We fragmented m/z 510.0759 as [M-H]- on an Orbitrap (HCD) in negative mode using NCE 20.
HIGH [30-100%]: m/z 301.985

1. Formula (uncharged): C24H21ClF3NO4S
2. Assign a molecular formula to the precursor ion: C24H20ClF3NO4S-
3. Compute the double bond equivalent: 13
4. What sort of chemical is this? Sulfanilides
5. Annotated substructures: carboxylic acid; aniline nitrogen; sulfonamide; benzene ring; aryl fluoride; aryl chloride
6. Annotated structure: CC(c1ccc(F)cc1CCCC(=O)O)N(c1cc(F)ccc1F)S(=O)(=O)c1ccc(Cl)cc1
